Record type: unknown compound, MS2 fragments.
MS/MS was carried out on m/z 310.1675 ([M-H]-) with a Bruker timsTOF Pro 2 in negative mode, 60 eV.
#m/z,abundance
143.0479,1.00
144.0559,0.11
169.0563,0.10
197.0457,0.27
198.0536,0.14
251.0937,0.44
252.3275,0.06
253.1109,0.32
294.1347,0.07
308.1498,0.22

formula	C17H21N5O
smiles	CN1CC2CN(C(=O)c3cccc(-c4ncn[nH]4)c3)CC2(C)C1
